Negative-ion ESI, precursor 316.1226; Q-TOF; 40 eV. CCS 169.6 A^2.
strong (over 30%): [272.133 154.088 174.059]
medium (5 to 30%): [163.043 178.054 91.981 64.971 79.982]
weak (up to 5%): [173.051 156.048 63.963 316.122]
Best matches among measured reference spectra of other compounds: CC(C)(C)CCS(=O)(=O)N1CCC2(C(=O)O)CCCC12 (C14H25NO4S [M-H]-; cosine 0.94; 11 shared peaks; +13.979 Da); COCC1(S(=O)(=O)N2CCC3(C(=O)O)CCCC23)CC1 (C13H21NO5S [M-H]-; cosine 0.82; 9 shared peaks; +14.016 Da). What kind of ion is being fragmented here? [M-H]-. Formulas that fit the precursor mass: C14H23NO5S (+0.6 ppm), C7H18ClF2N9O (+2.5 ppm), C10H23NO10 (-7.3 ppm), C14H20FNO6 (+7.6 ppm); 43 CHNOPSFCl formulas within 10 ppm. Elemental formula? C14H23NO5S. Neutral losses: CO2 (carbon dioxide) to 272.133. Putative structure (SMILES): O=C(O)C12CCCC1CN(S(=O)(=O)CC1CCOCC1)C2.
